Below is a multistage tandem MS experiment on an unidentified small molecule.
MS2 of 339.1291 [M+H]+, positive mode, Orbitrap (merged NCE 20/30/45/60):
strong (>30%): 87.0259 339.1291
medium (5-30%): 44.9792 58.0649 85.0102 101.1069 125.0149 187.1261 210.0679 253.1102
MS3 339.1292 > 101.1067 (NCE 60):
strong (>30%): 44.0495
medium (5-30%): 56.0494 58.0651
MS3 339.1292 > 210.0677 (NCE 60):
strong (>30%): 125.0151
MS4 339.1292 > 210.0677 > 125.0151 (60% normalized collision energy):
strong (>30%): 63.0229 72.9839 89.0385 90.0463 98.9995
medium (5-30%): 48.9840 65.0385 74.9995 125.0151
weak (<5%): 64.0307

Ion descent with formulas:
C17H24ClN2OS+ -(C12H11ClOS)-> C5H13N2+
C17H24ClN2OS+ -(C6H11NS)-> C11H13ClNO+ -(C4H7NO)-> C7H6Cl+
What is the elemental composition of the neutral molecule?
C17H23ClN2OS
Can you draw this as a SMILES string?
O=C(Cc1ccccc1Cl)N1CCCN(C2CCSC2)CC1
